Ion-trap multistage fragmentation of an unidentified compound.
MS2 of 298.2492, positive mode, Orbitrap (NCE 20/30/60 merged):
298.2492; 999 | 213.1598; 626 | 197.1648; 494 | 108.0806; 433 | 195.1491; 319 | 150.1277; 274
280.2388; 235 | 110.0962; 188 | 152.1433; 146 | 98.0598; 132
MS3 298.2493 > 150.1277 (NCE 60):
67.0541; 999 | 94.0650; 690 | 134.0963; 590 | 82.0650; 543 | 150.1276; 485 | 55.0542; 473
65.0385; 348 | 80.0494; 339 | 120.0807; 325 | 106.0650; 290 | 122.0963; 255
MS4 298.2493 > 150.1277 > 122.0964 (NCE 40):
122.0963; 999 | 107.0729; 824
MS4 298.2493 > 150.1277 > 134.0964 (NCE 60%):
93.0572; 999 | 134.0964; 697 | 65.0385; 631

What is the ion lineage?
C16H32N3O2+ -(C6H16N2O2)-> C10H16N+ -(C2H4)-> C8H12N+
C16H32N3O2+ -(C6H16N2O2)-> C10H16N+ -(CH4)-> C9H12N+
adduct: [M+H]+
formula: C16H31N3O2
smiles: C1CC(O)(CN2CCCCC2)CCN1CC(=O)NC(C)C
